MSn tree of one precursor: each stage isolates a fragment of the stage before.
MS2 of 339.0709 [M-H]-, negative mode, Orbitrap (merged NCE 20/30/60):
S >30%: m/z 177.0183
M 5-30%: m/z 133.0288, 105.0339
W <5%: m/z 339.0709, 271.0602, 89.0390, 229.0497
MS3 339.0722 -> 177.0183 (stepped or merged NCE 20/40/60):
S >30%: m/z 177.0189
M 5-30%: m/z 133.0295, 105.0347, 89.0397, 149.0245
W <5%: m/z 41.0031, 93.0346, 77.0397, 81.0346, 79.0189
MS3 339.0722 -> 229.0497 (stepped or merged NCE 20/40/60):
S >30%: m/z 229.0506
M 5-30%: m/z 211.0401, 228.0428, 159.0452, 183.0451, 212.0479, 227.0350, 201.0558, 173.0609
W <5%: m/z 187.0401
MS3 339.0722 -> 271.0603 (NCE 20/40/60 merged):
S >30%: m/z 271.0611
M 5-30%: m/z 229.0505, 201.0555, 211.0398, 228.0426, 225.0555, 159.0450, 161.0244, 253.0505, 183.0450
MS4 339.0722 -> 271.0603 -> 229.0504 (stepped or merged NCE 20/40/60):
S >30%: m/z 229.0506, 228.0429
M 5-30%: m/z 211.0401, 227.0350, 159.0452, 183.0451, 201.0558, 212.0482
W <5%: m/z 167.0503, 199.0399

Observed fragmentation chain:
C15H15O9- -(C6H10O5)-> C9H5O4-
C15H15O9- -(C2H6O5)-> C13H9O4-
C15H15O9- -(H4O4)-> C15H11O5- -(C2H2O)-> C13H9O4-
1. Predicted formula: C15H16O9
2. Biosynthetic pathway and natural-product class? Shikimates and Phenylpropanoids > Coumarins
3. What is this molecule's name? Cichoriin
4. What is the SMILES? O1C(CO)C(O)C(O)C(O)C1Oc1cc2oc(=O)ccc2cc1O
